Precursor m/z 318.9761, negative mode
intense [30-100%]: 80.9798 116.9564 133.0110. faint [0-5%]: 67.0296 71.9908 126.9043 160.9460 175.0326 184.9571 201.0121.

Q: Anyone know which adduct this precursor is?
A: [M-H]-
Q: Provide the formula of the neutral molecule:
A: C14H9ClN2OS2
Q: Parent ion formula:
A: C14H8ClN2OS2-
Q: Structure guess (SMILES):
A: O=C(Nc1nc(-c2ccccc2)cs1)c1ccc(Cl)s1
Q: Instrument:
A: Orbitrap ID-X
Q: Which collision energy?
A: NCE 60
